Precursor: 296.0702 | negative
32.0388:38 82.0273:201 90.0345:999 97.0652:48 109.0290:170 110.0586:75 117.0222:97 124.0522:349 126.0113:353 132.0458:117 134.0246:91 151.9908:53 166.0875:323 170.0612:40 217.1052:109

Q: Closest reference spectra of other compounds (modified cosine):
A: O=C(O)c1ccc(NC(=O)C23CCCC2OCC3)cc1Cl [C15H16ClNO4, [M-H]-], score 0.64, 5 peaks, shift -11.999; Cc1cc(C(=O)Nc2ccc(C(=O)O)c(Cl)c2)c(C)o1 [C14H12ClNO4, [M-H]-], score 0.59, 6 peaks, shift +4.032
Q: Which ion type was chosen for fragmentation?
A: [M-H]-
Q: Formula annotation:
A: C14H16ClNO4
Q: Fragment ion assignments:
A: 166.0875 C9H12NO2-, 126.0113 C6H5ClN-, 90.0345 C6H4N-
Q: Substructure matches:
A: carboxylic acid; amide; benzene ring; aryl chloride
Q: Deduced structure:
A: O=C(CCC1CCCO1)Nc1ccc(C(=O)O)c(Cl)c1
Q: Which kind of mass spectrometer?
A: Bruker timsTOF Pro 2
Q: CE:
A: 60 eV
Q: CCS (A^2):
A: 193.1
